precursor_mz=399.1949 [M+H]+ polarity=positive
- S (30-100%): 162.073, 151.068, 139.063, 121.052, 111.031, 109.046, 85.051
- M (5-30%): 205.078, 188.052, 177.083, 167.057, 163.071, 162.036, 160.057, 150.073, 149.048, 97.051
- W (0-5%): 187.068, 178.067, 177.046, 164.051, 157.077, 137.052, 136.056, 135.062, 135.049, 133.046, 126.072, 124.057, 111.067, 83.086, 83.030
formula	C20H23FN6O2
diagnostic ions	109.046 = fluorobenzyl
groups	amide, benzene ring, aryl fluoride
smiles	C(CC(=O)Nc1ncn(C2CCCCC2)n1)c1nc(-c2ccc(F)c(C)c2)no1
name	N-(1-cyclohexyl-1H-1,2,4-triazol-3-yl)-3-[3-(4-fluoro-3-methylphenyl)-1,2,4-oxadiazol-5-yl]propanamide
instrument	Bruker timsTOF Pro 2
collision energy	60 eV
ccs	197.4
